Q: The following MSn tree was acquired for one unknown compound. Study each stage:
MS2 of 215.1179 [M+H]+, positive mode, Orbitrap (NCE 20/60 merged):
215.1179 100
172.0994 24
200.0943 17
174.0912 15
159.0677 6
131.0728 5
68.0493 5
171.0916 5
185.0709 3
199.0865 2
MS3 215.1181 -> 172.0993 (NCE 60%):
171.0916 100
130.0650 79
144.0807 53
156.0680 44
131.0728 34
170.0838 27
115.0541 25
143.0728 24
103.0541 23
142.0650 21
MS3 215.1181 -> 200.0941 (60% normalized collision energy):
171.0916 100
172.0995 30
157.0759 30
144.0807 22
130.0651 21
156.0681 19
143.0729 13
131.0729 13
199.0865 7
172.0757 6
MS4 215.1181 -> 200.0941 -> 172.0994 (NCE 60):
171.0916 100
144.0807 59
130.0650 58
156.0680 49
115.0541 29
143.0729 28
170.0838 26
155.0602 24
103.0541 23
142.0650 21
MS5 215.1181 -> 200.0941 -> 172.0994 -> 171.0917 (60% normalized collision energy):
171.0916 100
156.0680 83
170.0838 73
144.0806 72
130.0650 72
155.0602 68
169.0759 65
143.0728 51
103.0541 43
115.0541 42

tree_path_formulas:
C13H15N2O+ -(C2H3O)-> C11H12N2+
C13H15N2O+ -(CH3)-> C12H12N2O+ -(CO)-> C11H12N2+ -(H)-> C11H11N2+
- Which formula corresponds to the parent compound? C13H14N2O
- Resolved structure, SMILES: COc1ccc2c3c([nH]c2c1)C(C)=NCC3
- Title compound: harmaline
- List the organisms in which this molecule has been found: Peganum harmala, Banisteriopsis caapi, Passiflora incarnata, among others
